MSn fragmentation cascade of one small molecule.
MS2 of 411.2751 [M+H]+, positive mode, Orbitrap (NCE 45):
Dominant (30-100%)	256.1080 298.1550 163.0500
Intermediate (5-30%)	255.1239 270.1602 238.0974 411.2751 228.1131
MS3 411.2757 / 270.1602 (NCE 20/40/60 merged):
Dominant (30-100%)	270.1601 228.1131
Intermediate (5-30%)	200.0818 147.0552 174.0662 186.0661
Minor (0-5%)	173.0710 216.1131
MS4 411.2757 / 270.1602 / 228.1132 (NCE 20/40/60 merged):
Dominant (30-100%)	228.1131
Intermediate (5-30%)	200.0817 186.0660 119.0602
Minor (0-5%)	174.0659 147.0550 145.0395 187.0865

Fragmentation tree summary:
C24H35N4O2+, minus C8H15NO gives C16H20N3O+, minus C3H6 gives C13H14N3O+
- Write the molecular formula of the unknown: C24H34N4O2
- Output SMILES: CCCOc1nc2ccccc2nc1N1CCCC(C(=O)NC2CCCCC2C)C1
